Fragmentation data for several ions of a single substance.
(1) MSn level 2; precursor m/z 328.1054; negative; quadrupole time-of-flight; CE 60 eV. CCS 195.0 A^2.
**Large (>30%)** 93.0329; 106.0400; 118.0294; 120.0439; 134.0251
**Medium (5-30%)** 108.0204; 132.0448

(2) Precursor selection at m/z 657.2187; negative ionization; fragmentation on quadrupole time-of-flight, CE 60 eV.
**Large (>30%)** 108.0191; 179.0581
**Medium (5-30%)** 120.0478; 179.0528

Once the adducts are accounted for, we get 329.1127 from 328.1054 as [M-H]-; 329.1130 from 657.2187 as [2M-H]-.
- Neutral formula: C15H15N5O4
- Which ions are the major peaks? from the [M-H]- precursor, 134.0251 C7H4NO2-; 132.0448 C8H6NO-; 120.0439 C7H6NO-; 118.0294 C7H4NO-; 106.0400 C5H4N3-
- Molecular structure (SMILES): NC(=O)CCn1ccc(NC(=O)Cn2c(=O)oc3ccccc32)n1
